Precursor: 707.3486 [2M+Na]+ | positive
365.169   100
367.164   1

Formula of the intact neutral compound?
C17H22N6O2
Instrument:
Bruker timsTOF Pro 2
Which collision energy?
20 eV
Collision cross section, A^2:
257.9
